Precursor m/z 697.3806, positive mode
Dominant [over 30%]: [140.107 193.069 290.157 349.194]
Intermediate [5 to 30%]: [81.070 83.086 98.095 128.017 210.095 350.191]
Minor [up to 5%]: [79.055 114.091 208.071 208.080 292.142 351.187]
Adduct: [2M+H]+
Formula: C19H28N2O2S
Fragments: 349.194 C19H29N2O2S+, 290.157 C17H24NOS+, 210.095 C11H16NOS+, 193.069 C11H13OS+, 140.107 C8H14NO+
Groups: amide; thiophene
Smiles: CC(=O)NC1CCC(NC(=O)c2csc(C3CCCCC3)c2)CC1
Instrument: Bruker timsTOF Pro 2
Collision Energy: 60 eV
Ccs: 284.9
